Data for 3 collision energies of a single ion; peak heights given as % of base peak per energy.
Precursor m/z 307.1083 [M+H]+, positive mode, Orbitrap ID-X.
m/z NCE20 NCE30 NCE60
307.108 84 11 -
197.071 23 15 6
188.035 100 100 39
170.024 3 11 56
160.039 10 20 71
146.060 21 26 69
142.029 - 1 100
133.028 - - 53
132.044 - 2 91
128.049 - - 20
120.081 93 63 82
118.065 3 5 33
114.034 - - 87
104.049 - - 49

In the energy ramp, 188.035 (C10H6NO3+) starts as the base peak and 142.029 (C9H4NO+) ends as it.
1. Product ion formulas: 197.071 C12H9N2O+, 188.035 C10H6NO3+, 170.024 C10H4NO2+, 160.039 C9H6NO2+, 146.060 C9H8NO+, 142.029 C9H4NO+, 133.028 C8H5O2+, 132.044 C8H6NO+
2. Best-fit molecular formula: C18H14N2O3
3. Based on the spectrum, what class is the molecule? Cinnamic acids and derivatives / Hydroxycinnamic acids and derivatives
4. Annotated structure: N#CC(=Cc1ccc(O)c(O)c1)C(=O)N1CCc2ccccc21
5. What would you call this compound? Tyrphostin AG 528
